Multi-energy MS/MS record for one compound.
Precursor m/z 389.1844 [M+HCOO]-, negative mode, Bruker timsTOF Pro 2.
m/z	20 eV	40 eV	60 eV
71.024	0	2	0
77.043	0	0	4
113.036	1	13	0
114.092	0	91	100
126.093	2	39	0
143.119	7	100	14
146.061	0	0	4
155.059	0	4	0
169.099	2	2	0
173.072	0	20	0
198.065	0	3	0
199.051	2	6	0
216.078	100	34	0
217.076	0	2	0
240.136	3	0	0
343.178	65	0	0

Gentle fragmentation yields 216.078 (C11H10N3O2-) as the main ion, while stronger fragmentation makes 114.092 (C6H12NO-) the main ion.
Assigned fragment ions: 343.178 C18H23N4O3-, 216.078 C11H10N3O2-, 173.072 C10H9N2O-, 143.119 C7H15N2O-, 126.093 C7H12NO-, 114.092 C6H12NO-, 113.036 C4H5N2O2-. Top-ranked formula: C18H24N4O3. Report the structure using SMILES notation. CCC(C)NC(=O)CCNC(=O)NCc1cc(-c2ccccc2)no1.
